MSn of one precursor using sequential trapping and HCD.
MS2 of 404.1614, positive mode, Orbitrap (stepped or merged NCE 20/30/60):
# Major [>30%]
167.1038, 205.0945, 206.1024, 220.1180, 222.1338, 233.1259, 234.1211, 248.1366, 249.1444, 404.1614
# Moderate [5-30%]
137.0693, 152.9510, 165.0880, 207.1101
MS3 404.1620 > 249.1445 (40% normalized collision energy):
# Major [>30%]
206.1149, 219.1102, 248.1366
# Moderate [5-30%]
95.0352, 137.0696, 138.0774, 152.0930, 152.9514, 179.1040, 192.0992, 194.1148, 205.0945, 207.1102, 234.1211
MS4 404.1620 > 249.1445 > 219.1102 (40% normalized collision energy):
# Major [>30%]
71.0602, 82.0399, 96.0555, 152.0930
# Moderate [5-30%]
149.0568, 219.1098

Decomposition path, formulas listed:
C16H22N9O2S+ -(C7H7O2S)-> C9H15N9+ -(CH4N)-> C8H11N8+
Question: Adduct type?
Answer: [M+H]+
Question: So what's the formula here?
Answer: C16H21N9O2S
Question: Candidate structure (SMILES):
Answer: Cc1ccc(S(=O)(=O)N(c2nc(N(C)C)nc(N(C)C)n2)n2cnnc2)cc1
